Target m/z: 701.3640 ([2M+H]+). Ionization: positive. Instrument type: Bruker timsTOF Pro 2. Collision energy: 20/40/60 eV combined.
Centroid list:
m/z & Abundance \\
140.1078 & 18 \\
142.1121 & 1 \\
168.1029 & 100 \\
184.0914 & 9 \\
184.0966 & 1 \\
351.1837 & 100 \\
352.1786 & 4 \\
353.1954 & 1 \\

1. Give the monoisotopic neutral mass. 350.1776
2. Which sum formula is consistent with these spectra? C17H26N4O2S
3. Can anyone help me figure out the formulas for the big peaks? 351.1837 C17H27N4O2S+, 184.0914 C8H14N3S+, 140.1078 C8H14NO+
4. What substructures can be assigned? amide; lactam; secondary amine; piperidine; thiazole
5. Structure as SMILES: O=C(CN1CCCCCCC1=O)Nc1ncc(C2CCNCC2)s1
